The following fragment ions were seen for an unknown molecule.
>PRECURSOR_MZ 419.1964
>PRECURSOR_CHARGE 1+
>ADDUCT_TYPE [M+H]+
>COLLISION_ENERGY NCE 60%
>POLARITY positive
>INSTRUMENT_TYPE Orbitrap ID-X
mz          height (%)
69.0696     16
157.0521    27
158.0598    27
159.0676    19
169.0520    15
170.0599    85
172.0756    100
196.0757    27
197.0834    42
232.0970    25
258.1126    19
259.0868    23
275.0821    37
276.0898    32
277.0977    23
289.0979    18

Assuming [M+H]+, subtracting the adduct gives 419.1964 - 1.0073 = 418.1891 Da for the neutral.
Against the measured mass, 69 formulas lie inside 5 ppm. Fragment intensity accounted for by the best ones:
C25H26N2O4 -0.3 ppm, 100%
C20H27ClN6O2 +1.7 ppm, 81%
C18H26N8O2S -2.0 ppm, 96%
C19H27N6O3P +2.1 ppm, 85%
C22H27FN2O5 -3.1 ppm, 96%
Highest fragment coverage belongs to C25H26N2O4, which deviates by -0.3 ppm and has RDBE 14.
Diagnostic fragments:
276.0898 C17H12N2O2+, loss of C8H15O2
275.0821 C17H11N2O2+, loss of C8H16O2
197.0834 C13H11NO+, loss of C12H16NO3
172.0756 C11H10NO+, loss of C14H17NO3
170.0599 C11H8NO+, loss of C14H19NO3
Name: CY2; Formula: C25H26N2O4; SMILES: CCN1C(=CC=Cc2oc3ccccc3[n+]2CCCCCC(=O)[O-])Oc2ccccc21
